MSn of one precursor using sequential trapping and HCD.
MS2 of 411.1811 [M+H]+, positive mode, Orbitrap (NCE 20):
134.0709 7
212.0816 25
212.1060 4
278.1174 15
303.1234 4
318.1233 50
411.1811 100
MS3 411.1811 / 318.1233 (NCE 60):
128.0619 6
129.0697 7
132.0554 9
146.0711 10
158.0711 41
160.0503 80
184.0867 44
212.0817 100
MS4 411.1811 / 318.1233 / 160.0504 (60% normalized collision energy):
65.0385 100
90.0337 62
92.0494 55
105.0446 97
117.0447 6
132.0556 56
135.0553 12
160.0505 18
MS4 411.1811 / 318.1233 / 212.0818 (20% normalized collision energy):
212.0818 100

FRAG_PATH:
C25H23N4O2+, minus C6H7N gives C19H16N3O2+, minus C7H6O gives C12H10N3O+
Formula	C25H22N4O2
Smiles	COc1ccccc1C1C(C(=O)Nc2ccccc2)=C(C)Nc2nc3ccccc3n21
